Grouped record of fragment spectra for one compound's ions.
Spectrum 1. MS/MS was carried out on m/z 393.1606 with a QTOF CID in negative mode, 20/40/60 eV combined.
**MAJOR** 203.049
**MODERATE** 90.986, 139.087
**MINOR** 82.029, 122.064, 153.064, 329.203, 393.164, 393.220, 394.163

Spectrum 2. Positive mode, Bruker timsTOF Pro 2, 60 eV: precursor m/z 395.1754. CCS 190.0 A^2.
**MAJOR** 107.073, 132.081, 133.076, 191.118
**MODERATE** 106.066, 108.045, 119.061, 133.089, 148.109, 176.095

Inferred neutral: 394.1679 from 393.1606 as [M-H]-; 394.1681 from 395.1754 as [M+H]+
Question: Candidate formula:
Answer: C18H26N4O4S
Question: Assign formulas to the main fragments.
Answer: from the [M-H]- precursor, 90.986 C2H3O2S-; 82.029 C4H4NO-
Question: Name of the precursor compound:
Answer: N2-[(4-tert-butylpyridin-3-yl)methyl]-5,5-dioxo-5lambda6-thia-2-azaspiro[3.4]octane-2,8-dicarboxamide
Question: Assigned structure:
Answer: CC(C)(C)c1ccncc1CNC(=O)N1CC2(C1)C(C(N)=O)CCS2(=O)=O
